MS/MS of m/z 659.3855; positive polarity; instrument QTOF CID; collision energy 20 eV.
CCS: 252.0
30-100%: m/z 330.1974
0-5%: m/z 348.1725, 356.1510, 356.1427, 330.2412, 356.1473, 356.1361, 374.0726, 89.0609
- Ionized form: [2M+H]+
- What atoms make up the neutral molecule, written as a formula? C19H24FN3O
- Determine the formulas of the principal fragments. 330.1974 C19H25FN3O+
